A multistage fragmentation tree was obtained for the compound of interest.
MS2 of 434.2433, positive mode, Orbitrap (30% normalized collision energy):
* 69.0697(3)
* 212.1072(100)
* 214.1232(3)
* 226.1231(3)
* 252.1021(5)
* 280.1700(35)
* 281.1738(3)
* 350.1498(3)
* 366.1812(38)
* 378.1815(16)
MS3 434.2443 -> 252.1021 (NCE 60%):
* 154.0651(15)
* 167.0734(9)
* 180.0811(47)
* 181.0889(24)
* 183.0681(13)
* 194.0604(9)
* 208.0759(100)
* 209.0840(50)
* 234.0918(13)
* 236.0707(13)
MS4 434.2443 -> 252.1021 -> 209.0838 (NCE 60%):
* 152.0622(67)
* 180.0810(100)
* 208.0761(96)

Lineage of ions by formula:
C26H32N3O3+ -(C10H18N2O)-> C16H14NO2+ -(C2H3O)-> C14H11NO+
1. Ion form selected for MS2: [M+H]+
2. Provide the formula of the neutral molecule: C26H31N3O3
3. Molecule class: 1-benzopyrans
4. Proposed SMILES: C=CC(C)(C)c1[nH]c2cc3c(cc2c1CC1NC(=O)C2CCCN2C1=O)C=CC(C)(C)O3
5. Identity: Asperversiamide F
6. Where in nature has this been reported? Paecilomyces variotii, Aspergillus versicolor
